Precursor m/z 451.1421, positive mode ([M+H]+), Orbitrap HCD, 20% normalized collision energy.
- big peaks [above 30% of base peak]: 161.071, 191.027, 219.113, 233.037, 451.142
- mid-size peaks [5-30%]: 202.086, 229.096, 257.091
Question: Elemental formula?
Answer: C23H22N4O4S
Question: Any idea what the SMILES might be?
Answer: COC(=O)C(Cc1c[nH]c2ccccc12)NC(=O)CSCc1nc(=O)c2ccccc2[nH]1
